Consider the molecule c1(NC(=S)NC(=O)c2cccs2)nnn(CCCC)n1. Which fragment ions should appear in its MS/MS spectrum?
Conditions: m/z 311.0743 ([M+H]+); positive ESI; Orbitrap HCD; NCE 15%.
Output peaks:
Tall: 110.990 [C5H3OS+] | Medium: 126.967,184.065 [C6H10N5S+],311.074 [C11H15N6OS2+] | Short: 100.075,128.016 [C5H6NOS+]
